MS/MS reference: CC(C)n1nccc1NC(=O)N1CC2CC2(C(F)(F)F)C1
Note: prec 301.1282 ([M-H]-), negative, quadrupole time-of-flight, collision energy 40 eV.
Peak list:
<peaks>
	82.0416 (100)
	90.0353 (14)
	107.0126 (2)
	108.0209 (11)
	110.0412 (14)
	115.0232 (8)
	124.0884 (9)
	130.0472 (16)
</peaks>
CCS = 167.8
